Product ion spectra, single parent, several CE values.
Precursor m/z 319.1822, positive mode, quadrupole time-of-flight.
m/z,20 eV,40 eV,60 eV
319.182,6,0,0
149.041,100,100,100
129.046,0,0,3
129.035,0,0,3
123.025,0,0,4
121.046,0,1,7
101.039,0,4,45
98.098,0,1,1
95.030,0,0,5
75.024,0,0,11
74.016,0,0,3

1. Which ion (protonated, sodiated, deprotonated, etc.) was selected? [M+H]+
2. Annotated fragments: 149.041 C9H6FO+
3. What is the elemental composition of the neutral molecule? C18H23FN2O2
4. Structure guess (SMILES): CCC(=O)N1CCC(NCc2cc3cc(F)ccc3o2)C(C)C1
